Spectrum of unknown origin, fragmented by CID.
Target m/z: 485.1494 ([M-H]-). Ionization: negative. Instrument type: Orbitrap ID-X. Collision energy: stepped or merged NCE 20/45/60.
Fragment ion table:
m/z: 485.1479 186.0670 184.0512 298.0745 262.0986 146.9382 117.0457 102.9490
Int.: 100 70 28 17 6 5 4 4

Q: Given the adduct [M-H]-, what is the neutral mass? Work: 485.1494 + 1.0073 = 486.1567 Da.
Elemental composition C26H23ClN6O2 (-0.9 ppm, RDBE 18), picked from 194 formulas within 5 ppm.
Observed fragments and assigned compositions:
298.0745 C16H13ClN3O-, loss of C10H9N3O
262.0986 C16H12N3O-, loss of C10H10ClN3O
186.0670 C10H8N3O-, loss of C16H14ClN3O
117.0457 C7H5N2-, loss of C19H17ClN4O2
The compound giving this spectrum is Wander, C26H23ClN6O2, SMILES C(=O)(Nc1ccc(C2=NCCN2)cc1)c1ccc(C(=O)Nc2ccc(C3=NCCN3)cc2)cc1Cl.
